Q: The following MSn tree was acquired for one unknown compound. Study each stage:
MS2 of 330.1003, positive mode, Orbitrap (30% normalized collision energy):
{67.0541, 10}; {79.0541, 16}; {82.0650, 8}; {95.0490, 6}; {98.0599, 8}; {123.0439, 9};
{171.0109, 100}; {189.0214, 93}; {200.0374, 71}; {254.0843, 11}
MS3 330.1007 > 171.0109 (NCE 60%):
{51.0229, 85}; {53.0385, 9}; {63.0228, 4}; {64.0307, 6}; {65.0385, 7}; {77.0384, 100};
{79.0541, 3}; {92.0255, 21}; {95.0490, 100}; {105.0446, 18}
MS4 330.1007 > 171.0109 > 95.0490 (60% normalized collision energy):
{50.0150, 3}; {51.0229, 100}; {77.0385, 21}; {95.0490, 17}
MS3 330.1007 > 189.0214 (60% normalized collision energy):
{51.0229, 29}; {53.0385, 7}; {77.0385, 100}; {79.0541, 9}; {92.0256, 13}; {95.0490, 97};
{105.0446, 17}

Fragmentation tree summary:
C14H20NO6S+ -(C7H13NO3)-> C7H7O3S+ -(CO2S)-> C6H7O+
C14H20NO6S+ -(C7H11NO2)-> C7H9O4S+
Question: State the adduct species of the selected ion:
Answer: [M+H]+
Question: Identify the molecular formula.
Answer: C14H19NO6S
Question: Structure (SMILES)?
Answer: C(=O)(O)COC1CCN(S(=O)(=O)c2ccccc2OC)CC1
